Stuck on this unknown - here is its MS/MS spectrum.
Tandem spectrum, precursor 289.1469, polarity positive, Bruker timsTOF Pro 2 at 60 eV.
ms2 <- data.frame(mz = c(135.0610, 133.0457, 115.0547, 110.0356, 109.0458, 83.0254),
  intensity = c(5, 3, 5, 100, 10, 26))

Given [M+H]+, one obtains M = 289.1469 - 1.0073 = 288.1396 Da.
22 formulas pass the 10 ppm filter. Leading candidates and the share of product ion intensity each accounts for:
C12H18F2N4O2 -0.6 ppm, 95%
C15H17FN4O +3.4 ppm, 100%
C12H21FN4OS -8.3 ppm, 95%
Preferred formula C15H17FN4O -- +3.4 ppm, RDBE 9, strongest fragment support.
Working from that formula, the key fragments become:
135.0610 C9H8F+, loss of C6H10N4O
133.0457 C9H6F+, loss of C6H12N4O
115.0547 C9H7+, loss of C6H11FN4O
110.0356 C4H4N3O+, loss of C11H14FN
109.0458 C7H6F+, loss of C8H12N4O; fluorobenzyl
Here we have 4-(2-fluorophenyl)-1-(1-methyl-1H-1,2,4-triazole-3-carbonyl)piperidine, C15H17FN4O, whose SMILES is Cn1cnc(C(=O)N2CCC(c3ccccc3F)CC2)n1.
